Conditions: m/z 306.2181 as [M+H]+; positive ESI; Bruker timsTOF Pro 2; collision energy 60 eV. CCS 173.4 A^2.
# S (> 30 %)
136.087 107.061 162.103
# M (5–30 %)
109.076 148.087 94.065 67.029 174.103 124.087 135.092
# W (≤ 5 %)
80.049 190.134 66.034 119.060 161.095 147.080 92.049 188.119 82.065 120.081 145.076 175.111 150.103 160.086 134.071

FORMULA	C17H27N3O2
NAME	4,6-dimethyl-2-{4-[(oxan-2-yl)methoxy]piperidin-1-yl}pyrimidine
SMILES	Cc1cc(C)nc(N2CCC(OCC3CCCCO3)CC2)n1
